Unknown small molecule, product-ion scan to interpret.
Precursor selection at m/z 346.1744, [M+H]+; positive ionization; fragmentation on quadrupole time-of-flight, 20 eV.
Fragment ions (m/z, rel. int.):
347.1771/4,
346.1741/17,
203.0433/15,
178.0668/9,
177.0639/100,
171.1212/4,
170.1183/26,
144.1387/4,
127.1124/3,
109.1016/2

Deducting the [M+H]+ adduct from the precursor gives 346.1744 - 1.0073 = 345.1671 Da.
formula_candidates=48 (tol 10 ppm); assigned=C16H22F3N3O2; error=+2.1 ppm; rdbe=6
Taking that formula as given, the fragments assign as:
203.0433 C8H6F3N2O+, loss of C8H17NO
177.0639 C7H8F3N2+, loss of C9H15NO2
170.1183 C9H16NO2+, loss of C7H7F3N2
144.1387 C8H18NO+, loss of C8H5F3N2O
127.1124 C8H15O+, loss of C8H8F3N3O
Assign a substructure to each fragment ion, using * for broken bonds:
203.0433 *C(=O)NCc1cccc(C(F)(F)F)n1
177.0639 *NCc1cccc(C(F)(F)F)n1
170.1183 *C(=O)NCC1CCOC(C)(C)C1
144.1387 *NCC1CCOC(C)(C)C1
Final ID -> CC1(C)CC(CNC(=O)NCc2cccc(C(F)(F)F)n2)CCO1 | C16H22F3N3O2
